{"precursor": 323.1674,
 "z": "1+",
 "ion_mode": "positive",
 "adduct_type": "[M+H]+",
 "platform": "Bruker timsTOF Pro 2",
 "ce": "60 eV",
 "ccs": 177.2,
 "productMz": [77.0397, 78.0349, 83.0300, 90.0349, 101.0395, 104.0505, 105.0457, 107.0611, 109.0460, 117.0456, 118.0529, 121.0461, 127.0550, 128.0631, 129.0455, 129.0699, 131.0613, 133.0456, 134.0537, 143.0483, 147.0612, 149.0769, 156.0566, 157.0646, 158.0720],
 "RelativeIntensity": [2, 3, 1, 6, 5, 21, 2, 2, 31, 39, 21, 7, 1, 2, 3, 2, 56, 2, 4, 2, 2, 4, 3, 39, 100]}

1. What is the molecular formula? C19H19FN4
2. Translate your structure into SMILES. Fc1cccc(C2(CNC(c3cccnc3)c3ncc[nH]3)CC2)c1
